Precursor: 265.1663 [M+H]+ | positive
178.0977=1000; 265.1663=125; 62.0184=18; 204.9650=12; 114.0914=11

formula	C13H20N4O2
smiles	Cc1cnc(C(=O)N(C)CCN2CCOCC2)cn1
instrument	Orbitrap ID-X
collision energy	NCE 20
